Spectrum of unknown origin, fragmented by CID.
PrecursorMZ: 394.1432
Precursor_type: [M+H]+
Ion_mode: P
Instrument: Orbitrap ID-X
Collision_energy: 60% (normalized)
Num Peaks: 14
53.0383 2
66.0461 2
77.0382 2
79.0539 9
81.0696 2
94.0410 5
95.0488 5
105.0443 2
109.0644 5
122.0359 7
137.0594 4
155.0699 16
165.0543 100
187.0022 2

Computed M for [M+H]+: 394.1432 - 1.0073 = 393.1359
67 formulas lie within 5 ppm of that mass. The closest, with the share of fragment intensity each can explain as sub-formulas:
C18H23N3O5S +0.2 ppm, 100%
C16H25F2N3O2S2 +0.8 ppm, 100%
C11H23N9O3S2 -1.5 ppm, 100%
C17H21FN5O3P -1.7 ppm, 100%
C18H23N3O5S and C11H23N9O3S2 explain the fragments about equally well. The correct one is C18H23N3O5S (+0.2 ppm, RDBE 9).
Subformula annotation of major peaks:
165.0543 C9H9O3+, loss of C9H15N3O2S
137.0594 C8H9O2+, loss of C10H15N3O3S
109.0644 C7H9O+, loss of C11H15N3O4S
95.0488 C6H7O+, loss of C12H17N3O4S
79.0539 C6H7+, loss of C12H17N3O5S
Candidate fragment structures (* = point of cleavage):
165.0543 *C(=O)c1ccc(OC)c(OC)c1
137.0594 *c1ccc(OC)c(OC)c1
What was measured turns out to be COc1ccc(C(=O)N2CCC(S(=O)(=O)c3nccn3C)CC2)cc1OC, i.e. C18H23N3O5S.
